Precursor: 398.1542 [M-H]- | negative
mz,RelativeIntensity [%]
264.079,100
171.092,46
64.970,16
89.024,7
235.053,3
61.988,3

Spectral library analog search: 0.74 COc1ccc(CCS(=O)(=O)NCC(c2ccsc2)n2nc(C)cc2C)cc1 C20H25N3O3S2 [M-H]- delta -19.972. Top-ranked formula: C21H25N3O3S. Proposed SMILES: COc1ccc(CCS(=O)(=O)NCCc2ccc(-c3ccnn3C)cc2)cc1. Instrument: Orbitrap ID-X. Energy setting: NCE 20.
